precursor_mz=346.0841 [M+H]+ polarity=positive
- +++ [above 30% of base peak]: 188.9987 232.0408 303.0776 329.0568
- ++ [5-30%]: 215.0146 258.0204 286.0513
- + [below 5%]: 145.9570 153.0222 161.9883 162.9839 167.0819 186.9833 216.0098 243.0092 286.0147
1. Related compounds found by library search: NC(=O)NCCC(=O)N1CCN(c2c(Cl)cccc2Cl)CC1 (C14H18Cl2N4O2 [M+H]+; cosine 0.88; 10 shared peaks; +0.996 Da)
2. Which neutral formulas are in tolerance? C13H17Cl2N5O2 (+2.6 ppm), C12H17ClN5O3P (+3.1 ppm), C13H16ClF4NO3 (+3.9 ppm), C13H25Cl2NOS2 (+3.9 ppm); 98 CHNOPSFCl formulas within 10 ppm
3. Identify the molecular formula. C13H17Cl2N5O2
4. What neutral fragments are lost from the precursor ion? H3N (ammonia) to 329.0568, CHNO (isocyanic acid) to 303.0776
5. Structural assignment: NC(=O)NCCC(=O)N1CCN(c2ncc(Cl)cc2Cl)CC1
6. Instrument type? Bruker timsTOF Pro 2
7. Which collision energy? stepped 20/40/60 eV
8. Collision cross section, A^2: 182.5
